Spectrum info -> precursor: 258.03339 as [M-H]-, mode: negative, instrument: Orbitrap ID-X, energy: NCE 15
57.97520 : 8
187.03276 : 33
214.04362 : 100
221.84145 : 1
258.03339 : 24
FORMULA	C12H9N3O2S
PRECURSOR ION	C12H8N3O2S-
FRAGMENTS	214.04362 C11H8N3S-
SMILES	O=C([O-])C[n+]1c(-c2cscn2)[nH]c2ccccc21
